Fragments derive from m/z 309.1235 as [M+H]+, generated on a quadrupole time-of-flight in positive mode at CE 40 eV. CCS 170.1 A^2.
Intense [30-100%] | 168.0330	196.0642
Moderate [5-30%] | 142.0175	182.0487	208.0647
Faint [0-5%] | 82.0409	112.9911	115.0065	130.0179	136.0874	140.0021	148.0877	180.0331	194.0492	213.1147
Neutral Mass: 308.1152
Fragments: 196.0642 C9H11ClN3+, 182.0487 C8H9ClN3+, 168.0330 C7H7ClN3+, 148.0877 C8H10N3+, 142.0175 C5H5ClN3+
Formula: C13H17ClN6O
Rdbe: 8
Smiles: COCc1n[nH]c(C2CCCCN2c2ncc(Cl)cn2)n1
